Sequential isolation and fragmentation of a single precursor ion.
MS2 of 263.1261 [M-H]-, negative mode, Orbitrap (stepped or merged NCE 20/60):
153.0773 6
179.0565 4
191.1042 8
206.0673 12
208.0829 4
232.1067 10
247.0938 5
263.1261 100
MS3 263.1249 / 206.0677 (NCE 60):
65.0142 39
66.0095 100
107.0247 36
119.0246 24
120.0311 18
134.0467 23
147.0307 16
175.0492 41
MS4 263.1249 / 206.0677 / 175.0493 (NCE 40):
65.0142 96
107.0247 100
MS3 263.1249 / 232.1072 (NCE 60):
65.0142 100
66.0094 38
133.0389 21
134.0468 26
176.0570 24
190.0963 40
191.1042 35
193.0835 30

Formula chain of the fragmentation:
C11H15N6O2-, minus C3H7N gives C8H8N5O2-, minus CH3O gives C7H5N5O-
C11H15N6O2-, minus CH3O gives C10H12N6O-
1. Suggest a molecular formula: C11H16N6O2
2. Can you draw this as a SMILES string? COCc1cc(=O)n2[nH]c(N3CCNCC3)nc2n1
